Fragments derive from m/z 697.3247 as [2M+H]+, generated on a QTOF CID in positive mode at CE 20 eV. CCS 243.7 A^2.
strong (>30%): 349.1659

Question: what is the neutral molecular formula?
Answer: C20H20N4O2
